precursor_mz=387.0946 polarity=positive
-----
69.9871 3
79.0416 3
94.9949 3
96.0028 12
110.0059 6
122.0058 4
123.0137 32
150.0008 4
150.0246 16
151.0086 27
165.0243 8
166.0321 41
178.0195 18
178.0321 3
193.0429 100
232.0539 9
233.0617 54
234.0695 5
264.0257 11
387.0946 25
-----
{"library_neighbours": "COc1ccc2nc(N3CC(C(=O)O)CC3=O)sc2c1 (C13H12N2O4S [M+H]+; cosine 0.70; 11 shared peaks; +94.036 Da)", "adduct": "[M+H]+", "formula": "C18H18N4O2S2", "smiles": "COc1ccc2c(c1)SCC(NNC1=Nc3ccc(OC)cc3SC1)=N2", "instrument": "Orbitrap ID-X, MSn scans merged into one pseudo-MS2", "collision_energy": "NCE 20/30/40/60 merged"}
